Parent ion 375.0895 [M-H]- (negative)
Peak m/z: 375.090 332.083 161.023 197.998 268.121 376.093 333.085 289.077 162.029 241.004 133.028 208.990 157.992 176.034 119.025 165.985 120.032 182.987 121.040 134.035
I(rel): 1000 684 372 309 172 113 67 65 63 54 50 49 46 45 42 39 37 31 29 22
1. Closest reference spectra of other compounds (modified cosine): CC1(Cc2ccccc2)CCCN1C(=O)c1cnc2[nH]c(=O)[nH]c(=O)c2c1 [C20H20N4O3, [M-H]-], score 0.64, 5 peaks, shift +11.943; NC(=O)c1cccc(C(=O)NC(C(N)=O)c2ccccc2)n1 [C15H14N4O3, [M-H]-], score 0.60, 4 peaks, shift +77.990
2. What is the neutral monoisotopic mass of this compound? 376.0954
3. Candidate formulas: C14H14FN8O2P (+1.7 ppm), C15H16N6O4S (+3.7 ppm), C15H22ClF4O2P (-3.8 ppm), C23H17FO2S (+9.2 ppm); 148 CHNOPSFCl formulas within 10 ppm
4. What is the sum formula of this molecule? C15H16N6O4S
5. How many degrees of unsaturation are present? 11
6. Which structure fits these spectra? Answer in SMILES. O=c1[nH]c(=O)c2cc(S(=O)(=O)NCc3cn4c(n3)CCCC4)cnc2[nH]1
7. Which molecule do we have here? N-({5H,6H,7H,8H-imidazo[1,2-a]pyridin-2-yl}methyl)-2,4-dioxo-1H,2H,3H,4H-pyrido[2,3-d]pyrimidine-6-sulfonamide
8. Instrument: Bruker timsTOF Pro 2
9. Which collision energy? 40 eV
10. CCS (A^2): 173.9
